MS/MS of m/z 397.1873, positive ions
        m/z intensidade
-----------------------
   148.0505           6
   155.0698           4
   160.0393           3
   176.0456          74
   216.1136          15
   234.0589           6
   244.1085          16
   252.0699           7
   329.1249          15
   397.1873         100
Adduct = [M+H]+
Formula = C21H24N4O4
Fragments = 244.1085 C13H14N3O2+; 216.1136 C12H14N3O+; 176.0456 C8H6N3O2+
Smiles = COc1ccc(OC)c(NC(=O)Cn2c(=O)n(C3CCCC3)c3ncccc32)c1
Name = 2-{3-CYCLOPENTYL-2-OXO-1H,2H,3H-IMIDAZO[4,5-B]PYRIDIN-1-YL}-N-(2,5-DIMETHOXYPHENYL)ACETAMIDE
Instrument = Orbitrap ID-X
Collision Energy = 20% (normalized)
